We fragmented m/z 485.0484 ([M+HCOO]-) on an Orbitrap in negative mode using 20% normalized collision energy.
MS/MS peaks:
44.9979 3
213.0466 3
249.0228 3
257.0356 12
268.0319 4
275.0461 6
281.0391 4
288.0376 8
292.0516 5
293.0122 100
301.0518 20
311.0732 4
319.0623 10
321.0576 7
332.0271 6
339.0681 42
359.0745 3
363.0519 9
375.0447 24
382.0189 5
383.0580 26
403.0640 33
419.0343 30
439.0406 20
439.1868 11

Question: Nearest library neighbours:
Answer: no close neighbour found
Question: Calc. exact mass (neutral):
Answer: 440.0499
Question: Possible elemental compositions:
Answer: C18H12ClF3N4O4 (+0.6 ppm), C20H16Cl2F2N2O3 (-0.9 ppm), C11H14F2N8O5S2 (+1.2 ppm); 183 CHNOPSFCl formulas within 5 ppm
Question: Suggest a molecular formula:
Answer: C18H12ClF3N4O4
Question: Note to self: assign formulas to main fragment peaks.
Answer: 439.0406 C18H11ClF3N4O4-, 403.0640 C18H10F3N4O4-, 44.9979 CHO2-
Question: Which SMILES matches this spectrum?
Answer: Nc1nc(-n2cc(C(=O)O)c(=O)c3cc(F)c(N4CC(O)C4)c(Cl)c32)c(F)cc1F
Question: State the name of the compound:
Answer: Delafloxacin
